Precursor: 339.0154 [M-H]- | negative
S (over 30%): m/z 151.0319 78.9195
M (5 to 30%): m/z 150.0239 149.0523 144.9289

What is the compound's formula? C14H14BrFN2O2
Which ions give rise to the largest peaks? 151.0319 C7H4FN2O-; 150.0239 C7H3FN2O-; 149.0523 C8H6FN2-; 144.9289 C4H2BrO-; 78.9195 Br-
Structurally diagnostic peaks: 78.9195 = bromide
Compound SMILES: CC(C)Nc1cc(F)ccc1NC(=O)c1occc1Br
Which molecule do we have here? 3-bromo-N-{4-fluoro-2-[(propan-2-yl)amino]phenyl}furan-2-carboxamide
Instrument: Bruker timsTOF Pro 2
Energy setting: 60 eV
Collision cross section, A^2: 166.8
